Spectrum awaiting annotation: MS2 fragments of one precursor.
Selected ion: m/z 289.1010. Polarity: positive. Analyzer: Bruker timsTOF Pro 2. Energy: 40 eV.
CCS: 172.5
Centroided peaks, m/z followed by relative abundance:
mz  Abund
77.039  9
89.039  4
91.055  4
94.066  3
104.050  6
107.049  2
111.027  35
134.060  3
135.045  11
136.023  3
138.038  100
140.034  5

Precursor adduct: [M+H]+. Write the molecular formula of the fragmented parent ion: C15H17N2O2S+. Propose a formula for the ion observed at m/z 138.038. C7H8NS+. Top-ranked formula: C15H16N2O2S. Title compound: 3-(hydroxymethyl)-N-[(6S)-4,5,6,7-tetrahydro-1,3-benzothiazol-6-yl]benzamide. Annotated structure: O=C(NC1CCc2ncsc2C1)c1cccc(CO)c1.
